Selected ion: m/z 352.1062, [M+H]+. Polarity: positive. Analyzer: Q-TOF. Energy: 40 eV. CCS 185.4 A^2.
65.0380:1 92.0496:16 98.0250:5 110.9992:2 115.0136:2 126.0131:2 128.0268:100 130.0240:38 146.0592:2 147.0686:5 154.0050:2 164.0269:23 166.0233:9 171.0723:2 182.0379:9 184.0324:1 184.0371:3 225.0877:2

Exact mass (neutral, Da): 351.0986
Formula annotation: C16H18ClN3O4
Label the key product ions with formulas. 182.0379 C9H9ClNO+, 164.0269 C9H7ClN+, 128.0268 C6H7ClN+, 98.0250 C4H4NO2+, 92.0496 C6H6N+
Which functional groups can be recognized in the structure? amide; imide; urea; benzene ring; aryl chloride
Report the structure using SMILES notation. CCCCN1C(=O)C(=O)N(CCC(=O)Nc2ccccc2Cl)C1=O
